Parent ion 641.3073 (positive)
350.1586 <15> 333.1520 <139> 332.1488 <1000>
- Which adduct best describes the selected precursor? [2M+Na]+
- Formula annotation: C17H19N5O
- Ring/double-bond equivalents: 11
- Which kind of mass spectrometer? Bruker timsTOF Pro 2
- Which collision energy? 20/40/60 eV combined
- CCS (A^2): 265.2
